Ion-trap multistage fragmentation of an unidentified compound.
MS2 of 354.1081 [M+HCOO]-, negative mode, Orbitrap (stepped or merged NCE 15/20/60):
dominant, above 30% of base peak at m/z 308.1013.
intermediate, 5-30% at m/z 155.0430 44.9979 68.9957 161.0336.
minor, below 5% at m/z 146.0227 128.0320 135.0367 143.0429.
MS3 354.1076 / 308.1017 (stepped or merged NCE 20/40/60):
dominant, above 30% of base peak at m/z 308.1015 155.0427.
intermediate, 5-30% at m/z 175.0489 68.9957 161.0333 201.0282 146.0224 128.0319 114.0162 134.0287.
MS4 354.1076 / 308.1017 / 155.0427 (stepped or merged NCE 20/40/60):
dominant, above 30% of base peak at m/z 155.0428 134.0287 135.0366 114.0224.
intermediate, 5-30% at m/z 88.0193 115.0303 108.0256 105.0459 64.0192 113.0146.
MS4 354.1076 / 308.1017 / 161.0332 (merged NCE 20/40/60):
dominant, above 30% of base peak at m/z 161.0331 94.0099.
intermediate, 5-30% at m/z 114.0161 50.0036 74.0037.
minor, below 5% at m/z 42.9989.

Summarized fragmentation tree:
C16H15F3N3O3-, minus CH2O2 gives C15H13F3N3O-, minus C8H8FNO gives C7H5F2N2-
C16H15F3N3O3-, minus CH2O2 gives C15H13F3N3O-, minus C9H9NO gives C6H4F3N2-
1. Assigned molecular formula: C15H14F3N3O
2. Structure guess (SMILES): O=C(CNc1ccc(C(F)(F)F)cn1)NCc1ccccc1
